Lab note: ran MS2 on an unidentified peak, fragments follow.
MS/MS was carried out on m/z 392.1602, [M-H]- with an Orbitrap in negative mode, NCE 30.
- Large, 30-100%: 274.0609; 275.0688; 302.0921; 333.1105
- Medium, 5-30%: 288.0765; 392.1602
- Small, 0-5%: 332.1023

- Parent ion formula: C22H22N3O4-
- Assignment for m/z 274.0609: C16H8N3O2-
- Give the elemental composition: C22H23N3O4
- Chemical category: Benzodiazines
- Substructures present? methoxy; aniline nitrogen; benzene ring; pyrimidine; alkyne
- What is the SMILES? C#Cc1cccc(Nc2ncnc3cc(OCCOC)c(OCCOC)cc23)c1
- Name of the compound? Erlotinib
